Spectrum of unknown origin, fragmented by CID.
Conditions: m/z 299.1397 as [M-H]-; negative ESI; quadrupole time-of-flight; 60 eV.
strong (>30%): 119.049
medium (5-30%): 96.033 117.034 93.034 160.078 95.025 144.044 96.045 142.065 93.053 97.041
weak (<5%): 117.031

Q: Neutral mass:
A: 300.1474
Q: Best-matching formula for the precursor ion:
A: C17H19N2O3-
Q: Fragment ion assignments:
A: 160.078 C10H10NO-, 119.049 C8H7O-, 117.034 C8H5O-, 96.033 C4H4N2O-, 93.034 C6H5O-
Q: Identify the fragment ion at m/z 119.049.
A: C8H7O-
Q: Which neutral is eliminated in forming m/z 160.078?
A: C7H9NO2
Q: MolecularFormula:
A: C17H20N2O3
Q: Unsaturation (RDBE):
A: 9
Q: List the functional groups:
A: alcohol, urea, benzene ring, furan
Q: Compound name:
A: 1-[(1S)-1-(1-benzofuran-2-yl)ethyl]-3-[(1S,4R)-4-(hydroxymethyl)cyclopent-2-en-1-yl]urea
Q: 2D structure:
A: CC(NC(=O)NC1C=CC(CO)C1)c1cc2ccccc2o1
